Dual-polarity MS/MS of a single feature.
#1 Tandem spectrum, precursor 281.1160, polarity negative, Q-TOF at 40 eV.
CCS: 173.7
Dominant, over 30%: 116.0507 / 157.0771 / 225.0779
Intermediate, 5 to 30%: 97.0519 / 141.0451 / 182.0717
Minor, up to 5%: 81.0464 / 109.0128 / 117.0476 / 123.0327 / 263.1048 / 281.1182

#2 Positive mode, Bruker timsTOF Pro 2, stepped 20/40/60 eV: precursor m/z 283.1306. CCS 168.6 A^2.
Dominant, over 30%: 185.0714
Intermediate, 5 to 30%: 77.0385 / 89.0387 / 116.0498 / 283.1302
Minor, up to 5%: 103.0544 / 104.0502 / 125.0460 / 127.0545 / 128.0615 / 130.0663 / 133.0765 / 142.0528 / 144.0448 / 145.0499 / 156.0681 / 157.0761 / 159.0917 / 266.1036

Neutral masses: 282.1233 from 281.1160 as [M-H]-, 282.1233 from 283.1306 as [M+H]+.
Predicted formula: C14H14N6O. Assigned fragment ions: from the [M+H]+ precursor, 185.0714 C11H9N2O+; 142.0528 C9H6N2+; 77.0385 C6H5+. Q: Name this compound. 3-methyl-N-(4-methyl-4H-1,2,4-triazol-3-yl)-1-phenyl-1H-pyrazole-4-carboxamide. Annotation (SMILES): Cc1nn(-c2ccccc2)cc1C(=O)Nc1nncn1C.
